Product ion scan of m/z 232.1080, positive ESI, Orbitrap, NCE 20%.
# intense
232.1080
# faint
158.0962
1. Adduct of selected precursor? [M+H]+
2. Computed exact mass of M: 231.1008
3. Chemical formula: C12H13N3O2
4. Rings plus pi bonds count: 8
5. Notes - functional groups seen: carboxylic acid, pyridine, pyrazole
6. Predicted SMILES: Cc1nn(C)c2nc(C3CC3)cc(C(=O)O)c12
7. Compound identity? 6-cyclopropyl-1,3-dimethyl-1H-pyrazolo[3,4-b]pyridine-4-carboxylic acid
